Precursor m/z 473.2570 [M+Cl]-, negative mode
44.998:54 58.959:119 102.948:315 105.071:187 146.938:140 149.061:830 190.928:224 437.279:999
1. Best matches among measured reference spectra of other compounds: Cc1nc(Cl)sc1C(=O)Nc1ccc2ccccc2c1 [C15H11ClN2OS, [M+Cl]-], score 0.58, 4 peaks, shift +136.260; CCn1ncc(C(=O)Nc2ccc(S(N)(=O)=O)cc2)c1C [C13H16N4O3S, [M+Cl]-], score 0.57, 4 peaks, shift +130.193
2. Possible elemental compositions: C27H38N2O3 (-1.5 ppm), C22H41F3N2OS (-3.6 ppm), C24H39FN2O4 (-4.1 ppm); 24 CHNOPSFCl formulas within 5 ppm
3. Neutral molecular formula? C27H38N2O3
4. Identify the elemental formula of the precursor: C27H38ClN2O3-
5. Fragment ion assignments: 437.279 C27H37N2O3-; 149.061 C9H9O2-; 105.071 C8H9-
6. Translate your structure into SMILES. CCCC(N(NC(=O)c1cccc(OC)c1CC)C(=O)c1cc(C)cc(C)c1)C(C)(C)C
7. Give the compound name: Veledimex
8. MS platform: Orbitrap ID-X, MSn scans merged into one pseudo-MS2
9. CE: merged NCE 15/20/40/60
